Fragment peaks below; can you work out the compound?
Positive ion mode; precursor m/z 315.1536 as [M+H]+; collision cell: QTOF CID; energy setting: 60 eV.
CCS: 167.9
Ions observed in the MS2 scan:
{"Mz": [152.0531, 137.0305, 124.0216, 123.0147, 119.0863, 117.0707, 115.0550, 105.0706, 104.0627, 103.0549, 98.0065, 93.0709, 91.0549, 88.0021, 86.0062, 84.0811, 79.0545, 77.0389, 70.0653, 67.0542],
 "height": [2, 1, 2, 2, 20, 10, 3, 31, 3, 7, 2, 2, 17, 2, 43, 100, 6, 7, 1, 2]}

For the [M+H]+ case the neutral comes to 315.1536 - 1.0073 = 314.1463 Da.
Elemental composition C18H22N2OS (+3.3 ppm, RDBE 9), picked from 39 formulas within 10 ppm.
Interpretation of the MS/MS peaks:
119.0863 C9H11+, loss of C9H12N2OS
117.0707 C9H9+, loss of C9H14N2OS
105.0706 C8H9+, loss of C10H14N2OS
103.0549 C8H7+, loss of C10H16N2OS
91.0549 C7H7+, loss of C11H16N2OS; benzyl/tropylium
86.0062 C3H4NS+, loss of C15H19NO
84.0811 C5H10N+, loss of C13H13NOS; tetrahydropyridinium (piperidine type)
79.0545 C6H7+, loss of C12H16N2OS
77.0389 C6H5+, loss of C12H18N2OS; phenyl
Give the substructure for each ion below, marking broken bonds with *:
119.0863 *CCc1cccc(C)c1
117.0707 *CCc1cccc(C)c1
105.0706 *Cc1cccc(C)c1
103.0549 *Cc1cccc(C)c1
So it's Cc1cccc(CCC(=O)N2CCCCC2c2nccs2)c1, which fits C18H22N2OS.
